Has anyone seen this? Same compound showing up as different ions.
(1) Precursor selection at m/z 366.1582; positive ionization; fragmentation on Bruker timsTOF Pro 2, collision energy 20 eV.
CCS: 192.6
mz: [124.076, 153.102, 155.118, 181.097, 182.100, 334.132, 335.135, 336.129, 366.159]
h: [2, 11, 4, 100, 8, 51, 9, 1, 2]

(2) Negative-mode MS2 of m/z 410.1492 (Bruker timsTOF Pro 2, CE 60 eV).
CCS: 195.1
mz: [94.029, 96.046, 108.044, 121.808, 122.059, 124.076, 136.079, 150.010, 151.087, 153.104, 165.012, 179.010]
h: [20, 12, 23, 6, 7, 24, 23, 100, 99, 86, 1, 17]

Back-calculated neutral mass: 365.1509 from 366.1582 as [M+H]+, 365.1510 from 410.1492 as [M+HCOO]-.
Q: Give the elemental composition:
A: C18H24ClN3O3
Q: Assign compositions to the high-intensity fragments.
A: from the [M+H]+ precursor, 334.132 C17H21ClN3O2+; 181.097 C9H13N2O2+; 155.118 C8H15N2O+; 153.102 C8H13N2O+
Q: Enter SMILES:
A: COC(CNC(=O)N1CCCC2C(=O)N(C)CC21)c1ccc(Cl)cc1
